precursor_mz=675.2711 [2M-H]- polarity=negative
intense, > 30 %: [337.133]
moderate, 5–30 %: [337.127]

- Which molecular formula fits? C18H18N4O3
- Elemental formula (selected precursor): C36H35N8O6-
- Which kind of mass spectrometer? Bruker timsTOF Pro 2
- Which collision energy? 20 eV
- CCS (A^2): 258.1
